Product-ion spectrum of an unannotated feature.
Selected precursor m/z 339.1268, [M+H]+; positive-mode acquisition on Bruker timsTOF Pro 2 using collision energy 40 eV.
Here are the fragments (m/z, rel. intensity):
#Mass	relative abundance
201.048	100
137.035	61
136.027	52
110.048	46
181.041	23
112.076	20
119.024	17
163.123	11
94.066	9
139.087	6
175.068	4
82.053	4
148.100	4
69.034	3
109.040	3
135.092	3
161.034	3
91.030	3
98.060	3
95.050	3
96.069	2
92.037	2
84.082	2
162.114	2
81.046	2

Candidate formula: C15H16F2N4O3
Output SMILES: Cc1noc(C2CC2)c1NC(=O)Nc1cccnc1OCC(F)F
